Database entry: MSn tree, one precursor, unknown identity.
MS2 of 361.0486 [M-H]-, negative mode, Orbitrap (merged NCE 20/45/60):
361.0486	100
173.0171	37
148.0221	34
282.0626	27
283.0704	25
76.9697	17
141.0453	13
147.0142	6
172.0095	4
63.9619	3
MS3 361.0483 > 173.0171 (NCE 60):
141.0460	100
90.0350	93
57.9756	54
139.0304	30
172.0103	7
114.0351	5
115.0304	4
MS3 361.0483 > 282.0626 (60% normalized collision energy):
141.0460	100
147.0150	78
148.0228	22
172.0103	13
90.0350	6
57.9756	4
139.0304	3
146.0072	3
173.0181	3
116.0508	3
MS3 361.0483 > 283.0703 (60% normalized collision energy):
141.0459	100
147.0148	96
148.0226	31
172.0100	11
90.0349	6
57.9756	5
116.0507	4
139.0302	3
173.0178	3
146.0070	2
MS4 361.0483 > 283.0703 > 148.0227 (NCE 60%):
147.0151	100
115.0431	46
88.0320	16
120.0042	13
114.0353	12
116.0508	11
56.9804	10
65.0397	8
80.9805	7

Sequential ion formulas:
C17H14FN2O2S2- -(C8H9FO2S)-> C9H5N2S-
C17H14FN2O2S2- -(CH3O2S)-> C16H11FN2S-
C17H14FN2O2S2- -(CH2O2S)-> C16H12FN2S-
1. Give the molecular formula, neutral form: C17H15FN2O2S2
2. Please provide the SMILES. CS(=O)(=O)Nc1ccc(-c2csc(Cc3ccc(F)cc3)n2)cc1
